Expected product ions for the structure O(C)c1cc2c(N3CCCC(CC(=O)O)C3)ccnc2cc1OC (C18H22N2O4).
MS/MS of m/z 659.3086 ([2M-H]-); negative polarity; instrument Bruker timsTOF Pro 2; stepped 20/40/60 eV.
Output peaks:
LARGE [>30%]:
329.151 [C18H21N2O4-]
MEDIUM [5-30%]:
285.161 [C17H21N2O2-]
SMALL [<5%]:
201.067 [C11H9N2O2-], 297.124 [C17H17N2O3-]
